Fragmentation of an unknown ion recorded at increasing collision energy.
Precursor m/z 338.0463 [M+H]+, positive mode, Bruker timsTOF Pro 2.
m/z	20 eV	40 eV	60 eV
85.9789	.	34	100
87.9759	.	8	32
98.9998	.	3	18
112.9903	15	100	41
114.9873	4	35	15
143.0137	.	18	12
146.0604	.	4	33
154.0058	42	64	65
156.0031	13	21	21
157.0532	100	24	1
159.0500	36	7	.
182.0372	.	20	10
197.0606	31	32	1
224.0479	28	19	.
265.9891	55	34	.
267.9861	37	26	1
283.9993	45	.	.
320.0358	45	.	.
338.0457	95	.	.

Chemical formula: C15H13Cl2N3O2. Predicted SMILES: O1c2c(Cl)cccc2N(C(=O)c2ncncc2Cl)CC1CC.
